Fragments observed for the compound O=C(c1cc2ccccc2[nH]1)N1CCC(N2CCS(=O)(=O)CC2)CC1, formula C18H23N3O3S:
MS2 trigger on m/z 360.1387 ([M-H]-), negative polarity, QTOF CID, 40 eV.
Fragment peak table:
- abundant: 78.9858, 159.0569, 242.1305, 254.1304, 268.1466
- less abundant: 105.0015, 116.0506, 225.1037, 360.1385
- low abundance: 90.9857, 171.0579
CCS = 194.8
